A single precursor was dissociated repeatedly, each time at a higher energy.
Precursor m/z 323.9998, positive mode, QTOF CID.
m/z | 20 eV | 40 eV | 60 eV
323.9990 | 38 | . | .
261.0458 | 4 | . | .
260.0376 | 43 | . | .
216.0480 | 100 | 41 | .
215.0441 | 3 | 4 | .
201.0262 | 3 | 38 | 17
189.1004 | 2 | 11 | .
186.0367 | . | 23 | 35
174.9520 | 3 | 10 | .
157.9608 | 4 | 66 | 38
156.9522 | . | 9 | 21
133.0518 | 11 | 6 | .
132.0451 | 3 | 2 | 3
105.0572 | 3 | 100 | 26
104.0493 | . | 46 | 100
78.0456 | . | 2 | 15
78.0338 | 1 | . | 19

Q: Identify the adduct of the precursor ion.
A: [M+H-NH3]+
Q: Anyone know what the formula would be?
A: C13H12N2O5S2
Q: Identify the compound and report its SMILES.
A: Cc1cccc(C(N)=O)c1NS(=O)(=O)c1csc(C(=O)O)c1
